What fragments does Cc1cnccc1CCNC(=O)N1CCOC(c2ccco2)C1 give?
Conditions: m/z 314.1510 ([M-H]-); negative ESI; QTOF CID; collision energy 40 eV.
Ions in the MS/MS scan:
81.034 10 C5H5O-
84.044 9 C4H6NO-
106.066 100 C7H8N-
107.050 6 C7H7O-
120.046 9 C7H6NO-
122.061 34 C7H8NO-
